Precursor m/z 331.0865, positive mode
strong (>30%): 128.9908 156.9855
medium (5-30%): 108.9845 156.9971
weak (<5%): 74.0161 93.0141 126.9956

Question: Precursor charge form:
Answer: [M+H]+
Question: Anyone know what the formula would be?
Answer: C14H16ClFN2O4
Question: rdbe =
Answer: 7
Question: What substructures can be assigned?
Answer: carboxylic acid, amide, alcohol, tertiary amine, benzene ring, pyrrolidine, aryl fluoride
Question: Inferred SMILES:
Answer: CN(CC(=O)O)C1CN(C(=O)c2cccc(F)c2Cl)CC1O
Question: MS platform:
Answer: Bruker timsTOF Pro 2
Question: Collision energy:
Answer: 60 eV
Question: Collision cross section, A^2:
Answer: 170.8
